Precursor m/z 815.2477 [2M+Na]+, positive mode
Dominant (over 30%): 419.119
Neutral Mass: 396.1297
Formula: C19H19F3N2O4
Precursor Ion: C38H38F6N4NaO8+
Instrument: Bruker timsTOF Pro 2
Collision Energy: 40 eV
Ccs: 275.6
